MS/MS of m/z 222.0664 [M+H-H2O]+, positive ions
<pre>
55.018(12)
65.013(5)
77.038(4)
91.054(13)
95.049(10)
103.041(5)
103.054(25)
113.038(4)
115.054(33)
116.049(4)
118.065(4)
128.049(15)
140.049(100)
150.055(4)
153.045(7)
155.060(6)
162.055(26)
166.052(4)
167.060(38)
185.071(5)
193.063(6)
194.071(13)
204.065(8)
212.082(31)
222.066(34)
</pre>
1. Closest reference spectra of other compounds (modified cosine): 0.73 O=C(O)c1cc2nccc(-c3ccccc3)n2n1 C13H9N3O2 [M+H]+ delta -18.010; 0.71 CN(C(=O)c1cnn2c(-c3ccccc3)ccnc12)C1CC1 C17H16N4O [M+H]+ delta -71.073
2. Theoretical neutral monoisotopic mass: 239.0695
3. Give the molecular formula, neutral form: C13H9N3O2
4. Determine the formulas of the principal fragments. 194.071 C12H8N3+; 193.063 C12H7N3+; 77.038 C6H5+
5. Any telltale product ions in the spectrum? 77.038 = phenyl
6. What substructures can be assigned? carboxylic acid; benzene ring; pyrazole; pyrimidine
7. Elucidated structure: O=C(O)c1cnn2c(-c3ccccc3)ccnc12
8. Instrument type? Orbitrap ID-X
9. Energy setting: stepped or merged NCE 20/45/60
